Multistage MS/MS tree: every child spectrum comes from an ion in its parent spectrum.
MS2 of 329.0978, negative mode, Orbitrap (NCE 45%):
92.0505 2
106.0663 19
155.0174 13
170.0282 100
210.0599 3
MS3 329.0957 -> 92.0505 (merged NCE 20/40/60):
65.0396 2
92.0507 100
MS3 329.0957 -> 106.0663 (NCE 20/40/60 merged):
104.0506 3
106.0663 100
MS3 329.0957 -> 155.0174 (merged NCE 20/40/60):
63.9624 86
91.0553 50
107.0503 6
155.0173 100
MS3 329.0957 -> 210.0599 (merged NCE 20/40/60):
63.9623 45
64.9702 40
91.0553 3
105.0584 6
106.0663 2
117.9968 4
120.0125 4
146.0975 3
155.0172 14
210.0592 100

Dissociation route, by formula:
C17H17N2O3S- -(C11H11NO3S)-> C6H6N-
C17H17N2O3S- -(C10H9NO3S)-> C7H8N-
C17H17N2O3S- -(C10H10N2O)-> C7H7O2S-
C17H17N2O3S- -(C7H5NO)-> C10H12NO2S-
adduct	[M-H]-
formula	C17H18N2O3S
smiles	Cc1ccc(S(=O)(=O)NC2CC(=O)N(c3ccccc3)C2)cc1
